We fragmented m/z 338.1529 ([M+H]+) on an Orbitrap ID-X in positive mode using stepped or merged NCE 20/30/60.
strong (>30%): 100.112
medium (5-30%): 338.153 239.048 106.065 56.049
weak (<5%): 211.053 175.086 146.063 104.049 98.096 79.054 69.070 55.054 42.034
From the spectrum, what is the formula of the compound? C16H23N3O3S. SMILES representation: C1CC(C)CCN1S(=O)(=O)NC1CCN(c2ccccc2)C1=O.
